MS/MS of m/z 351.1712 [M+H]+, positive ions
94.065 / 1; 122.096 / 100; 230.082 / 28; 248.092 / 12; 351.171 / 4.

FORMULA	C21H22N2O3
PRECURSOR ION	C21H23N2O3+
INSTRUMENT	Orbitrap ID-X
COLLISION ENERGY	NCE 15%
